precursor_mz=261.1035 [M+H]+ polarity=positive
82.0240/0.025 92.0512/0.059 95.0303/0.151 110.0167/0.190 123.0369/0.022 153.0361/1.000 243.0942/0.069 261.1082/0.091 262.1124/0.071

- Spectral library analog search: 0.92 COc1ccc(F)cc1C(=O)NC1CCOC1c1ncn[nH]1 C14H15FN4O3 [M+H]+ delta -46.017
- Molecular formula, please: C14H13FN2O2
- Annotate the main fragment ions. 243.0942 C14H12FN2O+; 153.0361 C8H6FO2+; 110.0167 C6H3FO+; 95.0303 C6H4F+
- Which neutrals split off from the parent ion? H2O (water) to 243.0942
- Candidate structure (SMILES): COc1ccc(C(=O)NCc2ccccn2)c(F)c1
- Instrument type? Bruker timsTOF Pro 2
- CE: stepped 20/40/60 eV
- Collision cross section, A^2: 151.7
